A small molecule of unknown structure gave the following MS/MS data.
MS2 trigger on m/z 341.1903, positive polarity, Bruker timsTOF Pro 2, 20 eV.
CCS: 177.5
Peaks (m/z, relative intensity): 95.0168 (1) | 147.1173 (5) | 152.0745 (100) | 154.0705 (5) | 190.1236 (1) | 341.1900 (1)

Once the [M+H]+ adduct is accounted for, M = 341.1903 - 1.0073 = 340.1830 Da.
40 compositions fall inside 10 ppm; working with C17H28N2O3S (+2.8 ppm; RDBE 5).
Here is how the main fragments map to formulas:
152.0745 C5H14NO2S+, loss of C12H15NO
147.1173 C11H15+, loss of C6H14N2O3S
These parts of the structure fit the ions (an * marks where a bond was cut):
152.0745 *N(C)C(C)CS(C)(=O)=O
147.1173 *C(C)Cc1cc(C)cc(C)c1
The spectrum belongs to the C17H28N2O3S compound Cc1cc(C)cc(CC(C)NC(=O)N(C)C(C)CS(C)(=O)=O)c1.
